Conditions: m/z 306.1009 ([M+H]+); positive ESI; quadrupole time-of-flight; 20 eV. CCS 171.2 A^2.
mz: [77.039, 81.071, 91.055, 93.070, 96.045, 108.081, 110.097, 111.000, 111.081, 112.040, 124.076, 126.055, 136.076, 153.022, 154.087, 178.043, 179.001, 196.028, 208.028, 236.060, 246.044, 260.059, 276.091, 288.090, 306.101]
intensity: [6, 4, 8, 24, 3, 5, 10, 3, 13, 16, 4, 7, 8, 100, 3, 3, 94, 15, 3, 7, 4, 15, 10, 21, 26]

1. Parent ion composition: C15H17ClN3O2+
2. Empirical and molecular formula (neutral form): C15H16ClN3O2
3. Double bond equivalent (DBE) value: 9
4. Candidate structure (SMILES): Clc1cccc(-c2noc(NC3CCOC3C3CC3)n2)c1
